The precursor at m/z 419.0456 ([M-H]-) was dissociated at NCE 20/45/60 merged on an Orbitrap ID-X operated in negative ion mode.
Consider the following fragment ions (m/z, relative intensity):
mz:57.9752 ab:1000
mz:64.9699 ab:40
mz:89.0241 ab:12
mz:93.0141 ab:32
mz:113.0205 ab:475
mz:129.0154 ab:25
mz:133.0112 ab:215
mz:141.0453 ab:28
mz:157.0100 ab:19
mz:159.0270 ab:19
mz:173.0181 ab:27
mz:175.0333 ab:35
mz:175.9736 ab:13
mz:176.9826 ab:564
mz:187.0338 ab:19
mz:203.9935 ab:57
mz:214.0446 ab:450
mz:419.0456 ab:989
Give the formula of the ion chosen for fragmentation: C18H13F2N4O2S2-. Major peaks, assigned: 176.9826 C6H3F2O2S-, 113.0205 C6H3F2-, 57.9752 CNS-. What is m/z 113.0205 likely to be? C6H3F2-. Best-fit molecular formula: C18H14F2N4O2S2. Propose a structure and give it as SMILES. Cc1nn2c(CNS(=O)(=O)c3cc(F)cc(F)c3)c(-c3ccccc3)nc2s1. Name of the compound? 3,5-DIFLUORO-N-({2-METHYL-6-PHENYLIMIDAZO[2,1-B][1,3,4]THIADIAZOL-5-YL}METHYL)BENZENE-1-SULFONAMIDE.
